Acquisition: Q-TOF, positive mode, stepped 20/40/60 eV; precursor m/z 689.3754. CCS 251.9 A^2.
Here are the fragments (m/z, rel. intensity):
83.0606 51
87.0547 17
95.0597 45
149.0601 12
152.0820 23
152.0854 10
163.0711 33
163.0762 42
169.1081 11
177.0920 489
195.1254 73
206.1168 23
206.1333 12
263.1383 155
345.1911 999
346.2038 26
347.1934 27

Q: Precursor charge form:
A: [2M+H]+
Q: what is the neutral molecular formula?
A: C18H24N4O3
Q: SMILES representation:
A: c1(C(C)NC(=O)N(C)Cc2cnn(C)c2)ccc2c(c1)OCCCO2
